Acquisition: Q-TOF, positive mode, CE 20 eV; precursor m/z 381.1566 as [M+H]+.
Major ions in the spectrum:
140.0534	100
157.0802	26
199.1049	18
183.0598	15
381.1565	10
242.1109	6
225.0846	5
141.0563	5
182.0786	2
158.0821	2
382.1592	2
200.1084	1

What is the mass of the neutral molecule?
380.1482
Which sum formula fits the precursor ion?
C18H23F2N4OS+
Note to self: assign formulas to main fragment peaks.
242.1109 C11H14F2N3O+; 199.1049 C10H13F2N2+; 140.0534 C7H10NS+
Neutral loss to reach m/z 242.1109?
C7H9NS
Top-ranked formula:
C18H22F2N4OS
Sum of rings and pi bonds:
9
SMILES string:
Cc1cnc(C(C)(C)NC(=O)NC2CCN(c3c(F)cccc3F)C2)s1
